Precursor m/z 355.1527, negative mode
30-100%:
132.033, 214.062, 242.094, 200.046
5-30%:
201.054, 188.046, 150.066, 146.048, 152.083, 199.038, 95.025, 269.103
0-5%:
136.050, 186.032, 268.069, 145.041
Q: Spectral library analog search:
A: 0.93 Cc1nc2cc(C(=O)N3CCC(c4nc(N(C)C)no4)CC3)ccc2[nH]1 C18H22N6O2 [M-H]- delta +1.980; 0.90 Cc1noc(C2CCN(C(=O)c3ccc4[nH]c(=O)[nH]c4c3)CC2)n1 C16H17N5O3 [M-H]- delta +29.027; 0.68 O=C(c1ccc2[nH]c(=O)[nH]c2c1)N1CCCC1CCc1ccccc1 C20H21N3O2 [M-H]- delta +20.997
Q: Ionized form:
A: [M-H]-
Q: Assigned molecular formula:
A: C17H20N6O3
Q: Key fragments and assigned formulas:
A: 242.094 C13H12N3O2-, 214.062 C11H8N3O2-, 200.046 C10H6N3O2-, 188.046 C9H6N3O2-, 150.066 C7H8N3O-
Q: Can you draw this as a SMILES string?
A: CN(C)c1noc(C2CCN(C(=O)c3ccc4[nH]c(=O)[nH]c4c3)CC2)n1
Q: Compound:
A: 5-{4-[3-(dimethylamino)-1,2,4-oxadiazol-5-yl]piperidine-1-carbonyl}-2,3-dihydro-1H-1,3-benzodiazol-2-one
Q: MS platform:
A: Bruker timsTOF Pro 2
Q: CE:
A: 60 eV
Q: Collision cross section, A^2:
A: 199.9
